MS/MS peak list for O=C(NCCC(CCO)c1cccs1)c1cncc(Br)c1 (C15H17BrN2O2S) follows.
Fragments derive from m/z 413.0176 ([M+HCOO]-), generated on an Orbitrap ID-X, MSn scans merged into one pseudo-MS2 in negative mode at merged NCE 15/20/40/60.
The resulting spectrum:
m/z 41.998/35%;44.998/7%;78.919/100%;155.945/7%;198.951/7%;210.059/6%;367.012/67%
